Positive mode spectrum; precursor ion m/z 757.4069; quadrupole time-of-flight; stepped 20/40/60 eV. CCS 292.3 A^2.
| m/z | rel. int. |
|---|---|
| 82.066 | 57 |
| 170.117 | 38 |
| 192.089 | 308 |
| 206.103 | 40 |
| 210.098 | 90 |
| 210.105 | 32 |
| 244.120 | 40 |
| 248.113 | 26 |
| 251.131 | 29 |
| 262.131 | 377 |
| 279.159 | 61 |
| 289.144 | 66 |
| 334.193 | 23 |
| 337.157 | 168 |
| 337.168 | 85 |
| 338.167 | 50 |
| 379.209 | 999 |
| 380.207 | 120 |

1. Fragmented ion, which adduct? [2M+H]+
2. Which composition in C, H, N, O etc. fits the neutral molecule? C17H26N6O4
3. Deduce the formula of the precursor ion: C34H53N12O8+
4. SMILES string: CC(C)OCC(=O)NCC1(C)CN(c2nc3c(cnn3C)c(=O)[nH]2)CCO1
